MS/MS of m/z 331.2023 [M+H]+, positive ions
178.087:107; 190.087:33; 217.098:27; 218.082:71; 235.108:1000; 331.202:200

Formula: C19H26N2O3
Fragments: 235.108 C12H15N2O3+, 218.082 C12H12NO3+, 190.087 C11H12NO2+, 178.087 C10H12NO2+
Smiles: c1ccc(OCC(=O)NC2CCCCCC2)cc1N1CCCC1=O
Instrument: Bruker timsTOF Pro 2
Collision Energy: 20 eV
Ccs: 181.2
